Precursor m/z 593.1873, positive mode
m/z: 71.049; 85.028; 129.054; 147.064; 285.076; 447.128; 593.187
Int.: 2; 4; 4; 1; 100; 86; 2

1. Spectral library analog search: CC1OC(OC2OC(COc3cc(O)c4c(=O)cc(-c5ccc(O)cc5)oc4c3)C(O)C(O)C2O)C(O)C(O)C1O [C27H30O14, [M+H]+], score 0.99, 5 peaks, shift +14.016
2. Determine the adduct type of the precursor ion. [M+H]+
3. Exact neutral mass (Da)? 592.1792
4. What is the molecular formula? C28H32O14
5. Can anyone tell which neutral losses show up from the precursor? C6H10O4 (an anhydro-deoxyhexose) to 447.128
6. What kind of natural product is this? Shikimates and Phenylpropanoids > Flavonoids > Flavones
7. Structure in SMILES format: COc1ccc(-c2cc(=O)c3c(O)cc(OC4OC(COC5OC(C)C(O)C(O)C5O)C(O)C(O)C4O)cc3o2)cc1
8. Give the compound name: Linarin
9. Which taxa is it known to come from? Buddleja officinalis, Cirsium japonicum, Chrysanthemum x morifolium and others
10. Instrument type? Orbitrap ID-X
11. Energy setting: 20% (normalized)
